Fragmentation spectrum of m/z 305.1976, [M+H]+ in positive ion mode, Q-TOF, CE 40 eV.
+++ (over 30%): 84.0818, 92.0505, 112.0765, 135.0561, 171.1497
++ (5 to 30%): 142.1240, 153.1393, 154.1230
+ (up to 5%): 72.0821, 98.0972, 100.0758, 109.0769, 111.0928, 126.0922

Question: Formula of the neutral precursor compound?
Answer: C16H24N4O2
Question: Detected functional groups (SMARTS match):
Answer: amide; urea; pyridine; piperidine
Question: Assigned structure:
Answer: CCCNC(=O)C1CCCN(C(=O)NCc2ccccn2)C1
